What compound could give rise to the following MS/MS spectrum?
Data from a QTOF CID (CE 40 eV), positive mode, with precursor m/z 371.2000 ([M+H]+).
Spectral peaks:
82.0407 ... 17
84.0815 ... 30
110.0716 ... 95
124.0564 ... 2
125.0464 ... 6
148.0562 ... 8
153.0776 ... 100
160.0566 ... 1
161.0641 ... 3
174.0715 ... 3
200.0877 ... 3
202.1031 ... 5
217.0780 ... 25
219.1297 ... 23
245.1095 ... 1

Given [M+H]+, one obtains M = 371.2000 - 1.0073 = 370.1927 Da.
A 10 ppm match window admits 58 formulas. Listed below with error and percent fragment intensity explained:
C16H24F2N6O2 -0.4 ppm, 91%
C17H28FN4O2P -1.8 ppm, 91%
C11H25ClF2N10 +1.9 ppm, 95%
C19H23FN6O +2.7 ppm, 100%
C16H27FN6OS -6.4 ppm, 91%
C19H23FN6O explains the most fragment signal, so it is taken as the formula (+2.7 ppm, 11 rings plus double bonds).
MS2 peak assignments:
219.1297 C13H16FN2+, loss of C6H8N4O
217.0780 C12H10FN2O+, loss of C7H14N4
153.0776 C6H9N4O+, loss of C13H15FN2
148.0562 C9H7FN+, loss of C10H17N5O
125.0464 C4H5N4O+, loss of C15H19FN2
110.0716 C5H8N3+, loss of C14H16FN3O
84.0815 C5H10N+, loss of C14H14FN5O; tetrahydropyridinium (piperidine type)
Bond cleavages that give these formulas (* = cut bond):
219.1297 *N1CCC(c2c[nH]c3ccc(F)cc23)CC1
153.0776 *C(=O)NCc1ncnn1CC
148.0562 *C(*)c1c[nH]c2ccc(F)cc12
125.0464 *C(=O)NCc1ncnn1*
We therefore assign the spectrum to CCn1ncnc1CNC(=O)N1CCC(c2c[nH]c3ccc(F)cc23)CC1, a compound of formula C19H23FN6O.
